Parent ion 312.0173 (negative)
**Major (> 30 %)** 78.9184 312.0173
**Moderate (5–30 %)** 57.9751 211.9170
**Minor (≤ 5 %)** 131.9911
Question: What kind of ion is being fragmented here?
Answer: [M-H]-
Question: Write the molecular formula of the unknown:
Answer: C12H16BrN3S
Question: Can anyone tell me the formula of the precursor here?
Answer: C12H15BrN3S-
Question: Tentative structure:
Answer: CN1CCN(C(=S)Nc2ccc(Br)cc2)CC1
Question: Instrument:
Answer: Orbitrap ID-X
Question: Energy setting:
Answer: NCE 20/45/60 merged
